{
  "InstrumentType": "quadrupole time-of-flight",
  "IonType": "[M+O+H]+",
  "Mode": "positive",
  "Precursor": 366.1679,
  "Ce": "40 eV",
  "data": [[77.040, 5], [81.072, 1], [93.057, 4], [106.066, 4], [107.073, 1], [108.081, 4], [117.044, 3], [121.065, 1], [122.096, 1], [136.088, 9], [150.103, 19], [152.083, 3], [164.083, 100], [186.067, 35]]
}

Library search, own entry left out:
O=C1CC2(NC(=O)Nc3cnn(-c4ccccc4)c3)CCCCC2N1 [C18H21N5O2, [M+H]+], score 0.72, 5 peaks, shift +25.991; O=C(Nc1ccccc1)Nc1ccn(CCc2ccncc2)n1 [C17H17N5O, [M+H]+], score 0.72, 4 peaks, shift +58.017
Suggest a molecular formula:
C18H19N7O
Candidate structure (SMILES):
CNc1cc2c(nn1)CCN(C(=O)c1nn(-c3ccccc3)nc1C)C2
